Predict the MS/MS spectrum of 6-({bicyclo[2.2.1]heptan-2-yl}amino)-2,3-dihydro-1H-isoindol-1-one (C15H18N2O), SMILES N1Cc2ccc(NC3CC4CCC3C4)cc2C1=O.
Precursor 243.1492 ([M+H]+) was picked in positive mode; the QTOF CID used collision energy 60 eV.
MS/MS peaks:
95.0860 100 C7H11+
106.0656 93 C7H8N+
131.0609 66 C8H7N2+
77.0394 64 C6H5+
67.0551 45 C5H7+
104.0501 29 C7H6N+
93.0705 25 C7H9+
79.0550 23 C6H7+
91.0555 21 C7H7+
92.0503 16 C6H6N+
132.0451 13 C8H6NO+
120.0452 10 C7H6NO+
148.0637 10 C8H8N2O+
149.0713 10 C8H9N2O+
65.0392 10 C5H5+
